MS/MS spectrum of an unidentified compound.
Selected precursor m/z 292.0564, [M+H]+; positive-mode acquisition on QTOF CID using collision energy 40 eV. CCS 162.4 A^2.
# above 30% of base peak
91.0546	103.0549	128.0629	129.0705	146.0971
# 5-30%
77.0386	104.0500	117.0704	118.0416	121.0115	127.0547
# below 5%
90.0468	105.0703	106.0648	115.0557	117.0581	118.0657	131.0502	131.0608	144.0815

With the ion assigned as [M+H]+, the free molecule has mass 292.0564 - 1.0073 = 291.0491.
Formula: C13H13N3OS2, -3.0 ppm, RDBE 9 (one of 53 candidates at 10 ppm).
Going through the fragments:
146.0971 C10H12N+, loss of C3H2N2OS2
121.0115 C7H5S+, loss of C6H9N3OS
118.0657 C8H8N+, loss of C5H6N2OS2
104.0500 C7H6N+, loss of C6H8N2OS2
103.0549 C8H7+, loss of C5H7N3OS2
91.0546 C7H7+, loss of C6H7N3OS2; benzyl/tropylium
77.0386 C6H5+, loss of C7H9N3OS2; phenyl
These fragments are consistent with N-cyclopropyl-2-phenyl-2-(1,3,4-thiadiazol-2-ylsulfanyl)acetamide, C13H13N3OS2 (O=C(NC1CC1)C(Sc1nncs1)c1ccccc1).
